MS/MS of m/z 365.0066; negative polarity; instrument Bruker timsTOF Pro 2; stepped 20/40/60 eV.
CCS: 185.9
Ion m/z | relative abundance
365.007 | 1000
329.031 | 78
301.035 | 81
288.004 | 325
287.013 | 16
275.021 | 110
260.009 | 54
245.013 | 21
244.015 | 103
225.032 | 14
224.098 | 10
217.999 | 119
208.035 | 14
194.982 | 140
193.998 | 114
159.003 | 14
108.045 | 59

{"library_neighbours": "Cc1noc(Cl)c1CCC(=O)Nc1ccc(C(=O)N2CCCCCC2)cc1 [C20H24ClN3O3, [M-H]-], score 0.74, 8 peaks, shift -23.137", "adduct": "[M-H]-", "neutral_mass": "366.0150", "formula": "C14H11Cl2F3N2O2", "fragments": "329.031 C14H9ClF3N2O2-; 301.035 C13H9ClF3N2O-; 217.999 C9H4ClF3N-; 193.998 C7H4ClF3N-; 108.045 C6H6NO-", "groups": "amide; benzene ring; trifluoromethyl; aryl chloride", "smiles": "Cc1noc(Cl)c1CCC(=O)Nc1ccc(Cl)c(C(F)(F)F)c1"}
